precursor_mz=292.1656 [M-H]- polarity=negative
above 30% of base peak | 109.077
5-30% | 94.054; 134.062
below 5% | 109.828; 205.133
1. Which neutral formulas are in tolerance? C15H23N3O3 (-3.6 ppm), C11H19N9O (+5.5 ppm), C8H23N9OS (-6.0 ppm), C6H19F4N9 (+10.0 ppm); 15 CHNOPSFCl formulas within 10 ppm
2. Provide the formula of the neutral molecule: C15H23N3O3
3. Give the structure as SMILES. C(=O)(O)CCC1CCCN(C(=O)c2c(C)nn(C)c2C)C1
4. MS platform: Bruker timsTOF Pro 2
5. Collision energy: 60 eV
6. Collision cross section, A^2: 180.6
